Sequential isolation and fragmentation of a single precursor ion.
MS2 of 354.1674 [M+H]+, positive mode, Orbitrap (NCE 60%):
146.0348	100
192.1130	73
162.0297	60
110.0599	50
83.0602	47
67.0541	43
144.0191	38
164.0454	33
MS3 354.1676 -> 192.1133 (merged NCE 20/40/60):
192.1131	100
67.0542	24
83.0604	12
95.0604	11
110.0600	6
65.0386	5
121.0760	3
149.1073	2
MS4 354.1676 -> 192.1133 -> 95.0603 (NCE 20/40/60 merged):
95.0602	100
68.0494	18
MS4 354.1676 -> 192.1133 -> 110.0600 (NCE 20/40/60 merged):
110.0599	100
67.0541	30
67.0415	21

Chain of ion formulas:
C17H20N7O2+ -(C7H6N4O)-> C10H14N3O+ -(C5H7NO)-> C5H7N2+
C17H20N7O2+ -(C7H6N4O)-> C10H14N3O+ -(C4H6N2)-> C6H8NO+
formula: C17H19N7O2
smiles: Cc1cnn(C2CCCN(C(=O)c3ccnc4c(C(N)=O)cnn34)C2)c1
